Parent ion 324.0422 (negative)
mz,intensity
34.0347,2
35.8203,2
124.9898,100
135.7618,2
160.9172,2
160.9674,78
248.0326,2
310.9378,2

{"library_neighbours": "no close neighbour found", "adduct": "[M-H]-", "neutral_mass": "325.0497", "candidate_formulas": "C13H13Cl2N5O (-0.7 ppm), C13H9F2N3O5 (-4.8 ppm), C15H13ClFNO4 (-6.9 ppm); 85 CHNOPSFCl formulas within 10 ppm", "formula": "C13H13Cl2N5O", "name": "N-{2-[(3,5-dichloropyridin-2-yl)amino]ethyl}-4-methylpyrimidine-5-carboxamide", "smiles": "Cc1ncncc1C(=O)NCCNc1ncc(Cl)cc1Cl", "instrument": "Bruker timsTOF Pro 2", "collision_energy": "40 eV", "ccs": "181.8"}
